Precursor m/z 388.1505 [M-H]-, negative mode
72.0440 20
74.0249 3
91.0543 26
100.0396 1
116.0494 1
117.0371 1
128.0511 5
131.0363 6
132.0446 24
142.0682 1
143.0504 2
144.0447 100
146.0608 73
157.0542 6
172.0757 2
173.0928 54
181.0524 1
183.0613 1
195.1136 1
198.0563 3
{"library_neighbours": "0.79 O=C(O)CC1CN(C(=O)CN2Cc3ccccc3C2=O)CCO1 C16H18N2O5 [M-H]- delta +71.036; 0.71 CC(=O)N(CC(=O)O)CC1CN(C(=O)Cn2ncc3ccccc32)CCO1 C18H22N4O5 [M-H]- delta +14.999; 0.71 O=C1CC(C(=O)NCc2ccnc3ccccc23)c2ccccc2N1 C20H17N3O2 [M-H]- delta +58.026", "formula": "C19H23N3O6", "fragments": "173.0928 C7H13N2O3-; 157.0542 C10H7NO-; 146.0608 C9H8NO-; 144.0447 C9H6NO-; 132.0446 C8H6NO-; 128.0511 C9H6N-; 91.0543 C7H7-; 72.0440 C3H6NO-", "diagnostic_ions": "74.0249 = glycinate", "groups": "carboxylic acid; amide; lactam; benzene ring; morpholine", "smiles": "CC(=O)N(CC(=O)O)CC1CN(C(=O)CN2Cc3ccccc3C2=O)CCO1", "name": "2-[N-({4-[2-(1-oxo-2,3-dihydro-1H-isoindol-2-yl)acetyl]morpholin-2-yl}methyl)acetamido]acetic acid", "instrument": "Bruker timsTOF Pro 2", "collision_energy": "60 eV", "ccs": "205.7"}
